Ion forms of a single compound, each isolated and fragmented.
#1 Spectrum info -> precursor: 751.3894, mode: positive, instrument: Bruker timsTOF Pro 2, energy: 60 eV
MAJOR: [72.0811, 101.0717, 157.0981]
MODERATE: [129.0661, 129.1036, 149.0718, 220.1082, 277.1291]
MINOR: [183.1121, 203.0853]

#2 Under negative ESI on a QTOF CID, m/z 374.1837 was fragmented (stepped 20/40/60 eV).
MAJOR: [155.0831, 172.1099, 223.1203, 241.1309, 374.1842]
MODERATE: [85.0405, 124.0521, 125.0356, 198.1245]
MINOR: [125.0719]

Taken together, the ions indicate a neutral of 375.1911 from 751.3894 as [2M+H]+; 375.1910 from 374.1837 as [M-H]-.
- Determine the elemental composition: C18H25N5O4
- Fragment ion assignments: from the [M-H]- precursor, 223.1203 C10H15N4O2-, 172.1099 C7H14N3O2-, 155.0831 C7H11N2O2-, 124.0521 C5H6N3O-, 85.0405 C3H5N2O-
- Give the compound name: (2S)-2-amino-N-[({1-[3-(2-methoxyphenyl)-1,2,4-oxadiazol-5-yl]ethyl}carbamoyl)methyl]-3-methylbutanamide
- What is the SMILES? COc1ccccc1-c1noc(C(C)NC(=O)CNC(=O)C(N)C(C)C)n1
